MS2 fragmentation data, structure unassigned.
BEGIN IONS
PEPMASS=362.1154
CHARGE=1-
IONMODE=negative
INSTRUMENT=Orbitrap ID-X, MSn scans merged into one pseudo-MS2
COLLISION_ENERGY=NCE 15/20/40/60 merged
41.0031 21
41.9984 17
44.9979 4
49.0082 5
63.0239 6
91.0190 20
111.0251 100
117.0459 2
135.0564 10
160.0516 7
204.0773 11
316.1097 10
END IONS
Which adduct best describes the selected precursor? [M+HCOO]-
Empirical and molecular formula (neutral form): C16H16FN3O3
Proposed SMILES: NC(=O)c1cccc(NC(=O)NCCOc2ccc(F)cc2)c1
